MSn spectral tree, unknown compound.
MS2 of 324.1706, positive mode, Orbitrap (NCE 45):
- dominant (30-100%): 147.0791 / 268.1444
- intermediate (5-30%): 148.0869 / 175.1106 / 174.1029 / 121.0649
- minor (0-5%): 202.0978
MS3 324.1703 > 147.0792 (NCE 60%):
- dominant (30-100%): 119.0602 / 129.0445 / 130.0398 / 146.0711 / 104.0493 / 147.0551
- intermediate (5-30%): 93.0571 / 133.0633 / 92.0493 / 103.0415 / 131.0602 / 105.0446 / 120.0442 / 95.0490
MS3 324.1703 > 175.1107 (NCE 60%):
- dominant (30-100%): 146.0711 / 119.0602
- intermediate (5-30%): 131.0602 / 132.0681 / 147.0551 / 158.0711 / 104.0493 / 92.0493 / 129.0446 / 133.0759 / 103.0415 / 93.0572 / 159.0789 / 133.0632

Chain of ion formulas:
C19H22N3O2+ -(C11H13O2)-> C8H9N3+
Precursor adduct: [M+H]+. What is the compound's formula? C19H21N3O2. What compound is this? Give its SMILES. CCC(=O)N=c1n(C)c2ccccc2n1CCOc1ccccc1. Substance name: N-[1-methyl-3-(2-phenoxyethyl)-1,3-dihydro-2H-benzimidazol-2-ylidene]propanamide.
